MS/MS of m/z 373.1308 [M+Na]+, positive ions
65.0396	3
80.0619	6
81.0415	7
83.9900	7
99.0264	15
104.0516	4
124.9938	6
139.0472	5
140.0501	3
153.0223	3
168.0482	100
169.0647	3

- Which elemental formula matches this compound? C16H22N4O3S
- What's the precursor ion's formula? C16H22N4NaO3S+
- Exercise: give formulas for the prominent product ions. 168.0482 C8H10NOS+; 83.9900 C3H2NS+; 65.0396 C5H5+
- What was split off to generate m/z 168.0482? C8H12N3NaO2
- SMILES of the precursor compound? c1(C2CC(OC)CN2C(=O)c2csc(CC(C)C)n2)nnc(C)o1
- Identity: 2-[(2R,4S)-4-methoxy-1-[2-(2-methylpropyl)-1,3-thiazole-4-carbonyl]pyrrolidin-2-yl]-5-methyl-1,3,4-oxadiazole
- MS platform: Bruker timsTOF Pro 2
- Which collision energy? 60 eV
- Collision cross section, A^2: 192.3
